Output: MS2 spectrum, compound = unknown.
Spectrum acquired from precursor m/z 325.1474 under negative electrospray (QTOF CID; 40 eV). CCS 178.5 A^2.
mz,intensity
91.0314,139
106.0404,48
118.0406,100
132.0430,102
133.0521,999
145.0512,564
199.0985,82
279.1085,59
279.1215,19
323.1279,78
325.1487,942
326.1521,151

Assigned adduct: [M-H]-. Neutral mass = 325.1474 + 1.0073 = 326.1547 Da.
Of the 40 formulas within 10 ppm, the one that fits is C18H19FN4O (+1.2 ppm, RDBE 11).
Interpretation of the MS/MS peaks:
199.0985 C11H11N4-, loss of C7H7FO
145.0512 C7H5N4-, loss of C11H13FO
133.0521 C6H5N4-, loss of C12H13FO
118.0406 C6H4N3-, loss of C12H14FNO
Substructure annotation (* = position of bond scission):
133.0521 *N(*)c1ncnc2[nH]ccc12
118.0406 *c1ncnc2[nH]ccc12
Best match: {3-[(4-fluorophenyl)methyl]-1-{7H-pyrrolo[2,3-d]pyrimidin-4-yl}pyrrolidin-3-yl}methanol (C18H19FN4O), SMILES OCC1(Cc2ccc(F)cc2)CCN(c2ncnc3[nH]ccc23)C1
Caveat: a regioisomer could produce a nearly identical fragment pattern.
